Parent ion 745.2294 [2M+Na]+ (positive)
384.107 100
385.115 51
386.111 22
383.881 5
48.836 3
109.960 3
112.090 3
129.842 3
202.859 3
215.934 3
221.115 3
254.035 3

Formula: C18H20ClN3O3
Smiles: O=C(Nc1cnn(CC2CCCO2)c1)C1COc2ccc(Cl)cc2C1
Instrument: Bruker timsTOF Pro 2
Collision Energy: 60 eV
Ccs: 243.7
